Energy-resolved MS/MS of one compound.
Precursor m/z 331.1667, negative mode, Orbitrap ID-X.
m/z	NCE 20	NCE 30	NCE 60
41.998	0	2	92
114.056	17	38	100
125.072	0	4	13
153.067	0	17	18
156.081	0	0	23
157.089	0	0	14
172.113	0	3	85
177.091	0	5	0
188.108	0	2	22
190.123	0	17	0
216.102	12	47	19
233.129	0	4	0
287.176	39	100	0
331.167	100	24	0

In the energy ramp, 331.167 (C18H23N2O4-) starts as the base peak and 114.056 (C5H8NO2-) ends as it.
- Which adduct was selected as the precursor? [M-H]-
- Major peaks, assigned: 287.176 C17H23N2O2-; 216.102 C13H14NO2-; 190.123 C12H16NO-; 188.108 C12H14NO-; 172.113 C12H14N-; 157.089 C11H11N-; 156.081 C11H10N-; 153.067 C7H9N2O2-
- State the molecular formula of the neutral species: C18H24N2O4
- Inferred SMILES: CC(C)(C)c1ccc(C(=O)NCC(=O)NC(C(=O)O)C2CC2)cc1
